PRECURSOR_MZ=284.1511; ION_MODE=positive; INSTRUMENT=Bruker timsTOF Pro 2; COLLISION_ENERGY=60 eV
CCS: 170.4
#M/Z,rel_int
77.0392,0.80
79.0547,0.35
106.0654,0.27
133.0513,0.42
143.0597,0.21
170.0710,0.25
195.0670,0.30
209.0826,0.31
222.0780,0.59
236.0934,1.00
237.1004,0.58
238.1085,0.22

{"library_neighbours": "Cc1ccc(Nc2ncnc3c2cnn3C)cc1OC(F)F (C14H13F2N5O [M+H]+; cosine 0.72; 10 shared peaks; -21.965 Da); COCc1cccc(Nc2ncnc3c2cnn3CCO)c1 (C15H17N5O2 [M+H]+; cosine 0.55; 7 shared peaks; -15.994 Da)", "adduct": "[M+H]+", "neutral_mass": "283.1433", "candidate_formulas": "C15H17N5O (+1.8 ppm), C11H22FNO6 (+2.5 ppm), C13H22N3O2P (-4.0 ppm), C10H17F4N5 (+6.4 ppm), C10H23FN3O3P (-8.1 ppm); 16 CHNOPSFCl formulas within 10 ppm", "formula": "C15H17N5O", "smiles": "CCOCc1cccc(Nc2ncnc3c2ncn3C)c1"}
